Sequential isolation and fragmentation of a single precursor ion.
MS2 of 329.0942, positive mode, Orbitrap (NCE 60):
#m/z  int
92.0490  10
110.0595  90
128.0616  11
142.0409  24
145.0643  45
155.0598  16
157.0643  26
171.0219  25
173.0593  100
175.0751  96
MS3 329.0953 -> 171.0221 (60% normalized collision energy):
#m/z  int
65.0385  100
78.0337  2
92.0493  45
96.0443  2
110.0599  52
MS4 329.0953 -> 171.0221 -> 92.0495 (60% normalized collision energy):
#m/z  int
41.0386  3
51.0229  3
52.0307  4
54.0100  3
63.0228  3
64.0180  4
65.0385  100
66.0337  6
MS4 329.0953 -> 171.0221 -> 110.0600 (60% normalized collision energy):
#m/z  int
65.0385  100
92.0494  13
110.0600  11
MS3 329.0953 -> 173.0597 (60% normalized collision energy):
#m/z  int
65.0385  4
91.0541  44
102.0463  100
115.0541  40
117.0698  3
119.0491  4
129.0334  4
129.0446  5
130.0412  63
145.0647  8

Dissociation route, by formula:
C17H17N2O3S+ -(C11H10O)-> C6H7N2O2S+ -(HNO2S)-> C6H6N+
ADDUCT: [M+H]+
FORMULA: C17H16N2O3S
SMILES: COc1ccc(S(=O)(=O)NCc2ccccn2)c2ccccc12
